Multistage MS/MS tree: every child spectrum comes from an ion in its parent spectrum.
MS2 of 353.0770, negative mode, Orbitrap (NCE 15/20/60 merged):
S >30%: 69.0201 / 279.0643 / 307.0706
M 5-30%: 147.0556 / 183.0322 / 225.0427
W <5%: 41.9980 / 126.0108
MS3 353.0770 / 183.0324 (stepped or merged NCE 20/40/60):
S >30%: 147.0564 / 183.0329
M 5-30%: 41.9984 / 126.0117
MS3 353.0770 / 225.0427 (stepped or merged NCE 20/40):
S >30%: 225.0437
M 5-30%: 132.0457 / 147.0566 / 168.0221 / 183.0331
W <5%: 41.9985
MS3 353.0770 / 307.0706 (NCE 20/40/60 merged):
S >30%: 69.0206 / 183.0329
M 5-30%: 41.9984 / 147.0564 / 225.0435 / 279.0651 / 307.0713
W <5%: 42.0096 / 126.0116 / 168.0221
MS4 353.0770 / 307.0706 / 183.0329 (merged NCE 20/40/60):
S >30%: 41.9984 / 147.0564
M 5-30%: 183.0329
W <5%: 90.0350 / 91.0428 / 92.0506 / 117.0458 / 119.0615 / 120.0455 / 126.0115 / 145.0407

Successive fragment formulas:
C13H14ClN6O4-, minus C5H6N4O3 gives C8H8ClN2O-
C13H14ClN6O4-, minus C3H4N4O2 gives C10H10ClN2O2-
C13H14ClN6O4-, minus CH2O2 gives C12H12ClN6O2-, minus C4H4N4O gives C8H8ClN2O-
How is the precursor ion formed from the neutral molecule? [M+HCOO]-. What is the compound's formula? C12H13ClN6O2. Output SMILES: c1(NC(=O)CCn2cnnn2)ccc(Cl)c(C(=O)NC)c1.
